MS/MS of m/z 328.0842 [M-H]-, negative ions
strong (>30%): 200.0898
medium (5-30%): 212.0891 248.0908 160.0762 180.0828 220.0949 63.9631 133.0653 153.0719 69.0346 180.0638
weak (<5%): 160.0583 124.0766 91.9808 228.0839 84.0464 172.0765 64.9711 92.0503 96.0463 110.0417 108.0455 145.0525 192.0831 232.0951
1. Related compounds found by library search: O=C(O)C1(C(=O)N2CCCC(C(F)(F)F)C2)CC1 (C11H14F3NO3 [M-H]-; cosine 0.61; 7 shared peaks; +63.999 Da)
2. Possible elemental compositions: C18H11N5O2 (+0.6 ppm), C10H21ClFN5S2 (+1.2 ppm), C12H18F3NO4S (+1.9 ppm), C13H19F4NS2 (+6.0 ppm), C12H19ClF3N3S (-7.8 ppm); 62 CHNOPSFCl formulas within 10 ppm
3. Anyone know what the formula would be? C12H18F3NO4S
4. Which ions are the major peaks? 91.9808 CH2NO2S-; 69.0346 C4H5O-; 63.9631 O2S-
5. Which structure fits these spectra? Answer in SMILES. COC(=O)C1(CS(=O)(=O)NCC2CC(C(F)(F)F)C2)CC1
6. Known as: methyl 1-[({[3-(trifluoromethyl)cyclobutyl]methyl}sulfamoyl)methyl]cyclopropane-1-carboxylate
7. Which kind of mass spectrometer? Bruker timsTOF Pro 2
8. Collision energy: 40 eV
9. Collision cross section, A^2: 171.1
